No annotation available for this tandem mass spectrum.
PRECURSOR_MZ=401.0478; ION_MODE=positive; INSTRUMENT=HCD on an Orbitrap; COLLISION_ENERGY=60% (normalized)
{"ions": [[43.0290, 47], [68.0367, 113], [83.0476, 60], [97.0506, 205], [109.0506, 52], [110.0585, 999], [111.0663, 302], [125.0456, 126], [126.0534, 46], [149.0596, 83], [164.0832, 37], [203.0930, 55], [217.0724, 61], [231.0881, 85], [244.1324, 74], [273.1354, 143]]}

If [M+H]+ is correct, the neutral compound is 401.0478 - 1.0073 = 400.0405 Da.
The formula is C14H17IN4O2 (+2.2 ppm, RDBE 8).
Annotated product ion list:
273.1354 C14H17N4O2+, loss of hydrogen iodide (HI)
125.0456 C4H5N4O+, loss of C10H13IO
111.0663 C4H7N4+, loss of C10H11IO2
110.0585 C4H6N4+, loss of C10H12IO2
97.0506 C3H5N4+, loss of C11H13IO2
Likely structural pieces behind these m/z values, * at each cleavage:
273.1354 *c1cc(Oc2cnc(N)nc2N)c(C(C)C)cc1OC
125.0456 *Oc1cnc(N)nc1N
111.0663 *c1cnc(N)nc1N
110.0585 *c1cnc(N)nc1N
Assign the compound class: Ethers
We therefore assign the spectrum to COc1cc(C(C)C)c(Oc2cnc(N)nc2N)cc1I, a compound of formula C14H17IN4O2.
